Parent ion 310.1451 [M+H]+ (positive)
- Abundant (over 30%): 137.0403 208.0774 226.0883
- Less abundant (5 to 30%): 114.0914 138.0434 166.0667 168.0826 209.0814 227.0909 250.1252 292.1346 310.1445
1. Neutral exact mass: 309.1376
2. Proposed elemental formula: C16H20FNO4
3. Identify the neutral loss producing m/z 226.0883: C5H8O
4. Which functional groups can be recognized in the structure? carboxylic acid, amide, benzene ring, aryl fluoride
5. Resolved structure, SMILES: Cc1ccc(F)c(C(=O)N(CCC(=O)O)C2CCOCC2)c1
6. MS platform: Bruker timsTOF Pro 2
7. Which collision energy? 20 eV
8. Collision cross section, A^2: 167.7
